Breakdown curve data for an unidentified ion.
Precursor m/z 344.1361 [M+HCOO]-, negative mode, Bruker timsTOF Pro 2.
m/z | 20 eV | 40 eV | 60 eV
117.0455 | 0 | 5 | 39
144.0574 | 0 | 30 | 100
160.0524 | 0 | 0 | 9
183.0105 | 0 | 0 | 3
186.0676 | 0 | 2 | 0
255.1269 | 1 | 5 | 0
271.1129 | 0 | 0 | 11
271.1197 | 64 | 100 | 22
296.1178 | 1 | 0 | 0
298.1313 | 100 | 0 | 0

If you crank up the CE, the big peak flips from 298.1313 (C15H16N5O2-) to 144.0574 (C8H6N3-).
1. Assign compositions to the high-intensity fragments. 298.1313 C15H16N5O2-; 271.1197 C14H15N4O2-; 144.0574 C8H6N3-
2. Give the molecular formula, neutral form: C15H17N5O2
3. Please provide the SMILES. NC(=O)C1CCCN(C(=O)c2ccc(-n3cnnc3)cc2)C1
